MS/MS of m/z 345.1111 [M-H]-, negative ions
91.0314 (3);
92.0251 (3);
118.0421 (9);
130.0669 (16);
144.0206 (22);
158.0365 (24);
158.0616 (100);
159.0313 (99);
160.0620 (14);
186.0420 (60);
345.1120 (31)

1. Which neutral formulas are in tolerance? C16H23ClO6 (+0.2 ppm), C18H14N6O2 (+1.6 ppm), C10H24ClN4O5P (+3.2 ppm); 89 CHNOPSFCl formulas within 10 ppm
2. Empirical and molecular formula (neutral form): C18H14N6O2
3. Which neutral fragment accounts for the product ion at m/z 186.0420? C10H9NO
4. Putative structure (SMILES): n1(-c2ccc(NC(=O)c3ccc(-c4ccco4)nc3C)cn2)cncn1
5. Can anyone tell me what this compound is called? 6-(furan-2-yl)-2-methyl-N-[6-(1H-1,2,4-triazol-1-yl)pyridin-3-yl]pyridine-3-carboxamide
6. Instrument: Bruker timsTOF Pro 2
7. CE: 40 eV
8. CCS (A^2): 186.4
